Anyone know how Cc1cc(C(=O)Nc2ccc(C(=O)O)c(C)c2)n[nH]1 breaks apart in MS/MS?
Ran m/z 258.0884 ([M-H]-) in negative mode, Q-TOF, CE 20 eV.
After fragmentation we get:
258.0880 30 C13H12N3O3-
215.0829 8
214.0985 100 C12H12N3O-
174.0561 7
171.0923 17
132.0445 3 C8H6NO-
130.0669 2
106.0671 3 C7H8N-
81.0466 9 C4H5N2-
